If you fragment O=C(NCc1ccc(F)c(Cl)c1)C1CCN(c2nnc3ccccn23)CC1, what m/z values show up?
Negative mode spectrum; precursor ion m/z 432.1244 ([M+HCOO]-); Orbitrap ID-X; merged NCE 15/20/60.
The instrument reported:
[44.9977, 66%] [133.0511, 24%] [240.0578, 3%] [386.1189, 100%] [432.1244, 4%]
